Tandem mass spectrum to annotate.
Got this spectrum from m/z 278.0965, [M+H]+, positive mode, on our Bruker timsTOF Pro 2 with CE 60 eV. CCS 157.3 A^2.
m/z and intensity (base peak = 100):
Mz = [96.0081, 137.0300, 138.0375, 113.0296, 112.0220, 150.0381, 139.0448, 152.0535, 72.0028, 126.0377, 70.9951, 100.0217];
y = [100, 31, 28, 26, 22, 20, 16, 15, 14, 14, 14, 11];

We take [M+H]+, so the intact neutral weighs 278.0965 - 1.0073 = 277.0892 Da.
Tolerance 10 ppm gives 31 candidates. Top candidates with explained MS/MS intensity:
C10H16FN3O3S -1.5 ppm, 100%
C13H15N3O2S +2.6 ppm, 100%
C11H20NO3PS -3.3 ppm, 100%
C12H20ClNO2S -4.0 ppm, 94%
C10H19N3O2S2 -9.5 ppm, 94%
Candidate C13H15N3O2S preferred (+2.6 ppm, RDBE 8); candidates such as C10H16FN3O3S achieve the same coverage only with more heteroatom kinds.
Fragment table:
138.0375 C7H8NS+, loss of C6H8N2O2
137.0300 C7H7NS+, loss of C6H9N2O2
113.0296 C5H7NS+, loss of C8H9N2O2
112.0220 C5H6NS+, loss of C8H10N2O2
96.0081 C4H2NO2+, loss of C9H14N2S
Correct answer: Cc1csc(C2CCCCN2C(=O)c2ccon2)n1 with formula C13H15N3O2S
